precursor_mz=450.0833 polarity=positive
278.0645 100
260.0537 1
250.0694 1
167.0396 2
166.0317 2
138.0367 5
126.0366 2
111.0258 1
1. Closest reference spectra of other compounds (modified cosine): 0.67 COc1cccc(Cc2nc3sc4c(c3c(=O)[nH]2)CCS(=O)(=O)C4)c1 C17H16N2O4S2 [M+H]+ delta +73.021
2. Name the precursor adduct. [M+H]+
3. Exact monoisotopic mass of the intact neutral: 449.0767
4. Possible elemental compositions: C21H20FNO5S2 (-1.5 ppm), C10H13F5N9O4P (+2.7 ppm), C14H23ClF6NO2PS (-4.4 ppm), C29H17Cl2N (+4.9 ppm); 165 CHNOPSFCl formulas within 5 ppm
5. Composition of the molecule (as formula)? C21H20FNO5S2
6. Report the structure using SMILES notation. COc1ccc(S(=O)(=O)C(CNC(=O)COc2ccccc2F)c2cccs2)cc1
7. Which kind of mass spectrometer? Orbitrap ID-X
8. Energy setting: 20% (normalized)
